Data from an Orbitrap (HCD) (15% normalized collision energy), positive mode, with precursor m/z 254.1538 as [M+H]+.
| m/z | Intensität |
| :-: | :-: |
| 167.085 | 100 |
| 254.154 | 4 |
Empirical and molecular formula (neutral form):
C17H19NO
Fragment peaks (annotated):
167.085 C13H11+
Proposed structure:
c1cccc(C(c2ccccc2)N2CC(O)C2C)c1
